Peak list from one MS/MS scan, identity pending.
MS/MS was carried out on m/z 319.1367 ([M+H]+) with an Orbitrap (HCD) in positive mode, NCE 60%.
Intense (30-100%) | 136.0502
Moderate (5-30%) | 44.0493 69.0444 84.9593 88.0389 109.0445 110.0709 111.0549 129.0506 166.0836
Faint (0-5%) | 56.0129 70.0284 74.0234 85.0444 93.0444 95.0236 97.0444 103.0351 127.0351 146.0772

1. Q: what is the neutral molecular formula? C13H17F3N4O2
2. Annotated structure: Cc1nccc(NC(=O)N2CCCC(O)(C(F)(F)F)CC2)n1
